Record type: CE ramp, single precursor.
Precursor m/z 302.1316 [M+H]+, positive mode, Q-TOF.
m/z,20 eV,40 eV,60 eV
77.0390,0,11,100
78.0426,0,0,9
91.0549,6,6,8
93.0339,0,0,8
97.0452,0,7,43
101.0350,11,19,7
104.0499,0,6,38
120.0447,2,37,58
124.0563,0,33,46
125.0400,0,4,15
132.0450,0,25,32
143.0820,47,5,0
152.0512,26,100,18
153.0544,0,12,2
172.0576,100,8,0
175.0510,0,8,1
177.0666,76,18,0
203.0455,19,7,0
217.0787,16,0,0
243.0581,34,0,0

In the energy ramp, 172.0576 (C8H8F2NO+) starts as the base peak and 77.0390 (C6H5+) ends as it.
{"fragments": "243.0581 C10H9F2N2O3+; 217.0787 C9H11F2N2O2+; 203.0455 C10H7N2O3+; 172.0576 C8H8F2NO+; 143.0820 C6H11N2O2+; 125.0400 C7H6FO+; 124.0563 C7H7FN+; 120.0447 C7H6NO+", "formula": "C13H17F2N3O3", "smiles": "CC(C)NC(=O)NC(=O)CNc1ccccc1OC(F)F", "name": "1-(2-{[2-(difluoromethoxy)phenyl]amino}acetyl)-3-(propan-2-yl)urea"}
